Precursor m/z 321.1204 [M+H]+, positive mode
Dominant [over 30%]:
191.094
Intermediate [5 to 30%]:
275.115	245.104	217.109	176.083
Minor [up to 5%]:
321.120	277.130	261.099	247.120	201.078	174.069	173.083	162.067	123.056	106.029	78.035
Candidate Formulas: C14H16N4O5 (+3.3 ppm), C12H24ClF2O3P (+3.6 ppm), C12H13FN8O2 (-4.5 ppm), C15H20F3O2P (-6.8 ppm); 56 CHNOPSFCl formulas within 10 ppm
Formula: C14H16N4O5
Neutral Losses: CH2O2 (formic acid (or H2O + CO)) to 275.115
Smiles: COC(C)(C(=O)O)C(=O)NCCc1noc(-c2ccccn2)n1
Instrument: Bruker timsTOF Pro 2
Collision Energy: 20 eV
Ccs: 165.6
